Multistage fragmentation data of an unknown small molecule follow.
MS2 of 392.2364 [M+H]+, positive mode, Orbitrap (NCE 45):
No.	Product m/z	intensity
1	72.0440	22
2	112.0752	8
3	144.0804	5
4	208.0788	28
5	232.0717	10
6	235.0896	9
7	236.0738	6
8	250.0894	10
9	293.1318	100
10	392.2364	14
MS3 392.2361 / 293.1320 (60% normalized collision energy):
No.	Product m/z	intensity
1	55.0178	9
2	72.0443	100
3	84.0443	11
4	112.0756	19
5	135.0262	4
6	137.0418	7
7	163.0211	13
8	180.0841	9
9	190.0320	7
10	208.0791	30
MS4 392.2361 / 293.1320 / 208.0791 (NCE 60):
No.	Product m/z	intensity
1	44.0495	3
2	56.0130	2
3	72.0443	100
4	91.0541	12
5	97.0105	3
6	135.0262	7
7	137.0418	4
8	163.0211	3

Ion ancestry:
C21H34N3O2S+, minus C6H13N gives C15H21N2O2S+, minus C4H7NO gives C11H14NOS+
Q: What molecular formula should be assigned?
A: C21H33N3O2S
Q: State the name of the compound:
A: N2,N2-DIMETHYL-N5-[3-(4-METHYLPIPERIDIN-1-YL)PROPYL]-4,5,6,7-TETRAHYDRO-1-BENZOTHIOPHENE-2,5-DICARBOXAMIDE
Q: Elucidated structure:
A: CC1CCN(CCCNC(=O)C2CCc3sc(C(=O)N(C)C)cc3C2)CC1
